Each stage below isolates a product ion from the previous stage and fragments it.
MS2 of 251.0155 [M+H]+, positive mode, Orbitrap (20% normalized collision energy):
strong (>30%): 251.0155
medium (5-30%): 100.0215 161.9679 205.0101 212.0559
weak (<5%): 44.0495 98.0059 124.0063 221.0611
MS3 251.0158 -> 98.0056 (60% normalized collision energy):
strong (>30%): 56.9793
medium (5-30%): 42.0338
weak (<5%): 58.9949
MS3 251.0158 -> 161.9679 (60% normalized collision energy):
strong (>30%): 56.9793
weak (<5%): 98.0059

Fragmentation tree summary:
C7H11N2O4S2+ -(C3H7NO4S)-> C4H4NS+
C7H11N2O4S2+ -(C3H7NO2)-> C4H4NO2S2+
Q: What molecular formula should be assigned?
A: C7H10N2O4S2
Q: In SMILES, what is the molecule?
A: Cc1ncc(S(=O)(=O)N(C)CC(=O)O)s1
